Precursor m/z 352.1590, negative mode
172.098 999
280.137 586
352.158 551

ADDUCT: [M-H]-
FORMULA: C18H27NO4S
FRAGMENTS: 280.137 C15H22NO2S-; 172.098 C8H14NO3-
GROUPS: carboxylic acid; amide; thiophene
SMILES: Cc1cc(CCCC(=O)N(CCC(=O)O)C2CCOCC2)c(C)s1
INSTRUMENT: Bruker timsTOF Pro 2
COLLISION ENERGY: 20 eV
CCS: 201.2
